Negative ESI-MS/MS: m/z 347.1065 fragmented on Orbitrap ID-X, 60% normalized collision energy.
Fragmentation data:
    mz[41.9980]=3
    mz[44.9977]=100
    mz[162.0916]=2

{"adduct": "[M+HCOO]-", "formula": "C16H18N2O2S", "fragments": "41.9980 CNO-", "diagnostic_ions": "41.9980 = cyanate", "smiles": "O=C(NCc1cccs1)NCC1(O)CCc2ccccc21"}
